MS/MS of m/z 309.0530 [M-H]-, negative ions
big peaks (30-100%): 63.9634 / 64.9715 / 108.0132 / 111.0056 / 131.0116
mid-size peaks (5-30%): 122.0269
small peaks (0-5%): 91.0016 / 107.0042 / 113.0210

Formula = C11H13F3N2O3S
Fragments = 131.0116 C6H2F3-; 111.0056 C6HF2-; 108.0132 C2H6NO2S-; 64.9715 HO2S-; 63.9634 O2S-
Groups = amide; sulfonamide; benzene ring; aryl fluoride
Smiles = CCNS(=O)(=O)CCNC(=O)c1ccc(F)c(F)c1F
Instrument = Bruker timsTOF Pro 2
Collision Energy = 40 eV
Ccs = 160.7
